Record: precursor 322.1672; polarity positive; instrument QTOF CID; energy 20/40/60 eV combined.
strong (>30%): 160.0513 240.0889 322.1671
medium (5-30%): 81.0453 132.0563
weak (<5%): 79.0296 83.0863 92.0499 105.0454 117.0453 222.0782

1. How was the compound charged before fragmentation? [M+H]+
2. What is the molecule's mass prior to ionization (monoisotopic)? 321.1590
3. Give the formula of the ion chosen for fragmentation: C18H20N5O+
4. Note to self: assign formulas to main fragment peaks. 240.0889 C12H10N5O+, 160.0513 C8H6N3O+, 132.0563 C7H6N3+, 81.0453 C4H5N2+
5. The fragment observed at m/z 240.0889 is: C12H10N5O+
6. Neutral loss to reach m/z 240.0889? C6H10
7. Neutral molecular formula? C18H19N5O
8. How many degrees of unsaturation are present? 12
9. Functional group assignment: amide, benzene ring, imidazole, pyrimidine
10. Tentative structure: O=C(Nc1nc2ccccc2n1C1CCCCC1)c1ccncn1
